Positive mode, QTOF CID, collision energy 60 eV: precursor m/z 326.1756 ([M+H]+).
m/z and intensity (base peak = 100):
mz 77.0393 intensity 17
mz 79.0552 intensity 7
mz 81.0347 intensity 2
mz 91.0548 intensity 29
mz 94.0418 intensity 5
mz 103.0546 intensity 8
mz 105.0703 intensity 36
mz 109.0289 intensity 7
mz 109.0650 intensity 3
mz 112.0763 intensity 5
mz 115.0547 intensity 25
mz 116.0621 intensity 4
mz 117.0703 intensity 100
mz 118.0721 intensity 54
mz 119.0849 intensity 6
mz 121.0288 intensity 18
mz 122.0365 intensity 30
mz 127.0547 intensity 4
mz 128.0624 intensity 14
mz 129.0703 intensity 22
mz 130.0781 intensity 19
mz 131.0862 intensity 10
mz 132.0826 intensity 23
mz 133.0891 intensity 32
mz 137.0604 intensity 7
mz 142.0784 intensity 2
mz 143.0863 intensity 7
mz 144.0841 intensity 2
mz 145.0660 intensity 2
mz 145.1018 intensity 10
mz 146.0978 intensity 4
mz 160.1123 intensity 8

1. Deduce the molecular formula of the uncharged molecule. C20H23NO3
2. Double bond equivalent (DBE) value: 10
3. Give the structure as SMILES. C1(c2cccc(C)c2)CCN(C(=O)COc2ccccc2OC)C1
